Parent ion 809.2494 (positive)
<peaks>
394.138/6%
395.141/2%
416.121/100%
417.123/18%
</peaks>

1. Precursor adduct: [2M+Na]+
2. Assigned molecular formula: C19H18F3N3O3
3. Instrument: Bruker timsTOF Pro 2
4. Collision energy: 40 eV
5. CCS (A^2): 261.0
